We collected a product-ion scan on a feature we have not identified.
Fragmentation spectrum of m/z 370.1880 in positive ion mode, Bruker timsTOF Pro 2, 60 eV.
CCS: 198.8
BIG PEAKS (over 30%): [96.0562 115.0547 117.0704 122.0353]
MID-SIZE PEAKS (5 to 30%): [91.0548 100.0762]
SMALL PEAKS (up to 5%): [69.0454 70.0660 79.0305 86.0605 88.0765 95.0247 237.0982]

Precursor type [M+H]+; M(neutral) = 370.1880 - 1.0073 = 369.1807 Da.
Formula: C19H23N5O3, +1.7 ppm, RDBE 11 (one of 52 candidates at 10 ppm).
Fragment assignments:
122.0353 C5H4N3O+, loss of C14H20N2O2
117.0704 C9H9+, loss of C10H15N5O3
115.0547 C9H7+, loss of C10H17N5O3
100.0762 C5H10NO+, loss of C14H14N4O2; methylene-morpholinium
96.0562 C4H6N3+, loss of C15H18N2O3
91.0548 C7H7+, loss of C12H17N5O3; benzyl/tropylium
69.0454 C3H5N2+, loss of C16H19N3O3
Fragments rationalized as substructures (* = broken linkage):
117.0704 *C1Cc2ccccc2C1
115.0547 *C1Cc2ccccc2C1
96.0562 *Cn1ccc(N*)n1
69.0454 *c1ccn(*)n1
In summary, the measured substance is O=C(Nc1ccn(CC(=O)N2CCOCC2)n1)NC1Cc2ccccc2C1, of composition C19H23N5O3.
